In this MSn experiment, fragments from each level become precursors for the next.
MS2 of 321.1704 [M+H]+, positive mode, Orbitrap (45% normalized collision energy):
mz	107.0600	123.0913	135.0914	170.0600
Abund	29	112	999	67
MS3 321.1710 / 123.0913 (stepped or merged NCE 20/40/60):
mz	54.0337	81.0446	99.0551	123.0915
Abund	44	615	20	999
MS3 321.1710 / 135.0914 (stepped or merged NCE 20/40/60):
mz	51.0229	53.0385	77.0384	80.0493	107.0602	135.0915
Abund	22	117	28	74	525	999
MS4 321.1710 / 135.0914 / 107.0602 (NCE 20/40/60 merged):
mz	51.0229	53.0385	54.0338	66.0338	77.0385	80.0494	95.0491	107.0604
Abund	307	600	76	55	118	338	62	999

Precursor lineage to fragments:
C19H21N4O+, minus C12H10N2O gives C7H11N2+
C19H21N4O+, minus C11H10N2O gives C8H11N2+, minus C2H4 gives C6H7N2+
1. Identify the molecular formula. C19H20N4O
2. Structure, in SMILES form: c1cc(-n2cccc2)ccc1C(=O)NCc1cnn2c1CCCC2
